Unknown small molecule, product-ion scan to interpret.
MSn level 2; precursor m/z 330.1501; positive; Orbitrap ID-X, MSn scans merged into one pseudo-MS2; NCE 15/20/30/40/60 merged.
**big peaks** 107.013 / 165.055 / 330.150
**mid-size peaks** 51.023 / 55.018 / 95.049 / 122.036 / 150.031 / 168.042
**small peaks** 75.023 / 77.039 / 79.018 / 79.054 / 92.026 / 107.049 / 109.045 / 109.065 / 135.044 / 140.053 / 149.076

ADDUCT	[M+H]+
FORMULA	C19H20FNO3
SMILES	O=C(c1c(OC)cccc1OC)N1CCC(c2cccc(F)c2)C1
